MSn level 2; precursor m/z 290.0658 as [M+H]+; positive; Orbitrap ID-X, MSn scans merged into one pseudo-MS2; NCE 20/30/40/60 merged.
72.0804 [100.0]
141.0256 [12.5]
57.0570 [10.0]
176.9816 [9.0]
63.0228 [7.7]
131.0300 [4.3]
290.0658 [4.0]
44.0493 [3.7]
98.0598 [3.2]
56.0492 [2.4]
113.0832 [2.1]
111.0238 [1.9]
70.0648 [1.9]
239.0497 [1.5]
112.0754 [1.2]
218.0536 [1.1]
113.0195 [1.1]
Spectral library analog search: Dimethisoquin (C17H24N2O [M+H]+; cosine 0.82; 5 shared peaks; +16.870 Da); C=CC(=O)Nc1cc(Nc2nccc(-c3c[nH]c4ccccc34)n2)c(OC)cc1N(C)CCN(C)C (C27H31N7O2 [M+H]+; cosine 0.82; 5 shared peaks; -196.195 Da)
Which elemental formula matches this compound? C12H13F2NO3S
Major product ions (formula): 176.9816 C6H3F2O2S+, 98.0598 C5H8NO+, 72.0804 C4H10N+, 57.0570 C3H7N+, 44.0493 C2H6N+
Propose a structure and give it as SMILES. CN(C(=O)CS(=O)(=O)c1cc(F)ccc1F)C1CC1
